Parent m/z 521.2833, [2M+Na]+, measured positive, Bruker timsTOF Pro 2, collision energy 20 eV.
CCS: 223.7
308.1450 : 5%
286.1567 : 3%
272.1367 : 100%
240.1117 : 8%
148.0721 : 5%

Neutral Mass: 249.1477
Formula: C13H19N3O2
Fragments: 272.1367 C13H19N3NaO2+; 240.1117 C12H15N3NaO+
Smiles: CN(C)C(=O)c1ccc(NCC2CCCO2)nc1
